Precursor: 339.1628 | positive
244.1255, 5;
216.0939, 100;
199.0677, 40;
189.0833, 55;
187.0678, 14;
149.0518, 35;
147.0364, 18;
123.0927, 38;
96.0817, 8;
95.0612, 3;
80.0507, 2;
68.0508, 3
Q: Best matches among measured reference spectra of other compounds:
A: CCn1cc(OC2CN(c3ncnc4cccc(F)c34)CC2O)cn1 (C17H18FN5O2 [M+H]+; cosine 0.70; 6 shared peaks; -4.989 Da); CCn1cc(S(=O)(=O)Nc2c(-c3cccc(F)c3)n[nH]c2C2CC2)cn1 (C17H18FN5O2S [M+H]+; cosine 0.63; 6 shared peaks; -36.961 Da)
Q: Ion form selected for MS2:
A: [M+H]+
Q: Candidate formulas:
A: C11H18N10O3 (-2.4 ppm), C19H19FN4O (+3.6 ppm), C15H25ClF2N2O2 (-5.1 ppm), C22H18N4 (+7.0 ppm), C14H22N6O2S (+9.0 ppm); 46 CHNOPSFCl formulas within 10 ppm
Q: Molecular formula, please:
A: C19H19FN4O
Q: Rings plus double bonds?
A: 12
Q: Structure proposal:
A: CCN(C(=O)C1CCN(c2ccc(C#N)cc2F)C1)c1ccncc1
Q: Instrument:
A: Bruker timsTOF Pro 2
Q: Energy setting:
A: 40 eV
Q: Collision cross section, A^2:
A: 181.2
